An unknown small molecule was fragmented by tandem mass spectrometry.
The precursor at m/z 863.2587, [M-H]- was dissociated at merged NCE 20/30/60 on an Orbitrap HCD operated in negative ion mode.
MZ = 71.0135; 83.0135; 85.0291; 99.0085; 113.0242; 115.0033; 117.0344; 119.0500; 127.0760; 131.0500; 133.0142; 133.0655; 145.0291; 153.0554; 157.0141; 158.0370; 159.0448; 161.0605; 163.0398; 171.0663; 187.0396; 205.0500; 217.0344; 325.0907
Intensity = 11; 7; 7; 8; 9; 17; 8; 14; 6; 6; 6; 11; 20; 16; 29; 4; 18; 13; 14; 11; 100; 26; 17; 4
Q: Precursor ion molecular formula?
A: C40H47O21-
Q: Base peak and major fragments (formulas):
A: 205.0500 C11H9O4-, 187.0396 C11H7O3-, 163.0398 C9H7O3-, 161.0605 C10H9O2-, 159.0448 C10H7O2-, 145.0291 C9H5O2-, 133.0655 C9H9O-, 119.0500 C8H7O-
Q: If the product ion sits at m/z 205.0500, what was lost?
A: C29H38O17
Q: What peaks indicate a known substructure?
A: 163.0398 = coumarate, 113.0242 = hexuronic-acid or hexose ring fragment
Q: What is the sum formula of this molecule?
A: C40H48O21
Q: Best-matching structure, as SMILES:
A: CC(C)CC1(C(=O)OCc2ccc(OC3OC(CO)C(O)C(O)C3O)cc2)CC(=O)OC(C(=O)O)CC(=O)OCC2OC(O1)C(OC(=O)C=Cc1ccc(O)cc1)C(O)C2O
